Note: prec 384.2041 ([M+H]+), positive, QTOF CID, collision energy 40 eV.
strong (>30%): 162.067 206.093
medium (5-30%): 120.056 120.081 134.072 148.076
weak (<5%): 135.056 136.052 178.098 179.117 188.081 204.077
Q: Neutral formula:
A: C20H25N5O3
Q: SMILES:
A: CNC(=O)c1ccc(CN(C)C(=O)Nc2cccnc2N2CCOCC2)cc1
